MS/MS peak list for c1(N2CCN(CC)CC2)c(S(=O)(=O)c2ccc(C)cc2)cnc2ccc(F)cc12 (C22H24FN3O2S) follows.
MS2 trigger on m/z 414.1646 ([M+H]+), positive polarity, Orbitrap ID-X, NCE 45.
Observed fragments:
44.049 <13>
70.065 <14>
72.080 <87>
84.081 <70>
98.096 <14>
187.066 <33>
188.074 <15>
244.124 <69>
258.140 <17>
343.091 <46>
383.110 <16>
414.164 <100>
